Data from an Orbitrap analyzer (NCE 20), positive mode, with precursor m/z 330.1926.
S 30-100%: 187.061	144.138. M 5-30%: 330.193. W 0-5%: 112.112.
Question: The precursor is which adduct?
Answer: [M+H]+
Question: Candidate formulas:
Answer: C17H23N5O2 (+0.5 ppm), C9H27N7O4S (+2.4 ppm), C15H28N3O3P (-4.6 ppm); 13 CHNOPSFCl formulas within 5 ppm
Question: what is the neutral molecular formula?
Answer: C17H23N5O2
Question: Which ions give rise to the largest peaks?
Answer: 187.061 C9H7N4O+, 144.138 C8H18NO+
Question: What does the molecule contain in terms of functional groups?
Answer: methoxy; urea; pyridine; piperidine; pyrazole
Question: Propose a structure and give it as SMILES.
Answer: COCC1(C)CCN(C(=O)Nc2ccc(-n3cccn3)nc2)CC1
